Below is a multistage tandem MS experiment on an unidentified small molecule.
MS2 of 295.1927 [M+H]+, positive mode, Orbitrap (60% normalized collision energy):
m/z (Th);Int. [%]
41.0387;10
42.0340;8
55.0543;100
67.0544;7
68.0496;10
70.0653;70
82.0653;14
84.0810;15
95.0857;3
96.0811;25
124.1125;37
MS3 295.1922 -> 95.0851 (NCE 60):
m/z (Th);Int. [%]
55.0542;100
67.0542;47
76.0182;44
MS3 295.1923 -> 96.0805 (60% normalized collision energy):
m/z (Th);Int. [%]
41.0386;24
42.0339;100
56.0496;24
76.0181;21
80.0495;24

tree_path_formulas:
C18H23N4+ -(C11H12N4)-> C7H11+
C18H23N4+ -(C12H13N3)-> C6H10N+
Q: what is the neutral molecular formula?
C18H22N4
Inferred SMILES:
c1(-c2ccccc2)cnc(NC2CCN(C3CC3)CC2)cn1
